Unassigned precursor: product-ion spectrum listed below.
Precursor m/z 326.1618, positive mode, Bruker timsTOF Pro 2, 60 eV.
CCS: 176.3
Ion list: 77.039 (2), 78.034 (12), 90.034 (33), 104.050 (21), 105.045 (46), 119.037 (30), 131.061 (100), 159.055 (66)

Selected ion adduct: [M+H]+. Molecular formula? C17H19N5O2. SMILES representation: CCc1nc(C2CCCN2C(=O)c2nc(C)n3ccccc23)no1.
